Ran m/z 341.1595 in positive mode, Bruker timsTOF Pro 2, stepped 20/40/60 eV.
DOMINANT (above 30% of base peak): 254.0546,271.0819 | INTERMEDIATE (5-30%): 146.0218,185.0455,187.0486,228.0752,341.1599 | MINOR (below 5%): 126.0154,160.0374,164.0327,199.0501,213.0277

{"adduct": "[M+H]+", "formula": "C16H19F3N4O", "smiles": "CCC(C)(C)NC(=O)c1cnn(-c2ccc(C(F)(F)F)cn2)c1C"}
